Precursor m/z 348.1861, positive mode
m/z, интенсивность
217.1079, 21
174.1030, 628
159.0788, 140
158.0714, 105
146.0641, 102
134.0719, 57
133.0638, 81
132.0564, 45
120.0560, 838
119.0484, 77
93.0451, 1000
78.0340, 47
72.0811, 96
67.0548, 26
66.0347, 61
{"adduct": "[M+H]+", "candidate_formulas": "C13H28ClF2N3O3 (+0.3 ppm), C17H25N5OS (+2.4 ppm), C9H21F4N9O (-4.9 ppm), C11H28Cl2FN7 (+6.0 ppm), C17H22FN5O2 (+8.8 ppm); 34 CHNOPSFCl formulas within 10 ppm", "formula": "C17H25N5OS", "smiles": "CSC1CCC(NC(=O)NC(c2nnc3ccccn23)C(C)C)C1", "instrument": "Bruker timsTOF Pro 2", "collision_energy": "60 eV", "ccs": "188.8"}
